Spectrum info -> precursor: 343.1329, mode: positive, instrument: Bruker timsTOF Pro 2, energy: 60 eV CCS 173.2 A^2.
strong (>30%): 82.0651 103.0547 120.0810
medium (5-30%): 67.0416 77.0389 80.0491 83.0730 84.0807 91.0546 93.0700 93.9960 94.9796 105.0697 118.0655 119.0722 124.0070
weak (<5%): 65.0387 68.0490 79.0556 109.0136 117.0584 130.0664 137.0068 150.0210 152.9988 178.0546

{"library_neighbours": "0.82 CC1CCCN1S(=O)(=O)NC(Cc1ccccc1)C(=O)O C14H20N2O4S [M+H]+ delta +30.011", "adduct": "[M+H]+", "candidate_formulas": "C15H22N2O5S (+2.0 ppm), C13H19FN6O2S (-5.3 ppm), C21H15FN4 (-7.2 ppm); 74 CHNOPSFCl formulas within 10 ppm", "formula": "C15H22N2O5S", "fragments": "120.0810 C8H10N+; 103.0547 C8H7+; 91.0546 C7H7+; 82.0651 C5H8N+; 77.0389 C6H5+", "groups": "carboxylic acid; methoxy; sulfonamide; benzene ring; piperidine", "smiles": "COC1CCN(S(=O)(=O)NC(Cc2ccccc2)C(=O)O)CC1", "name": "(2S)-2-{[(4-methoxypiperidin-1-yl)sulfonyl]amino}-3-phenylpropanoic acid"}
